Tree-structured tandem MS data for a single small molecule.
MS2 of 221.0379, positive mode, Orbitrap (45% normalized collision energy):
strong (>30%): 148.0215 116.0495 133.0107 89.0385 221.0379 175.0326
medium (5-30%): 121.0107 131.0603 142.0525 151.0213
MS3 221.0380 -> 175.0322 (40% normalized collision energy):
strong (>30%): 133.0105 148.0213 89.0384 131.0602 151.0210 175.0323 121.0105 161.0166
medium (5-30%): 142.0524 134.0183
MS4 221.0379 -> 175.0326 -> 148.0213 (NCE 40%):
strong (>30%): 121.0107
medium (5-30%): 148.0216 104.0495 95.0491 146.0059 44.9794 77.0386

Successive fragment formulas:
C10H9N2O2S+ -(CH2O2)-> C9H7N2S+ -(CHN)-> C8H6NS+
ADDUCT: [M+H]+
FORMULA: C10H8N2O2S
SMILES: Nc1nc(C(=O)O)c(-c2ccccc2)s1
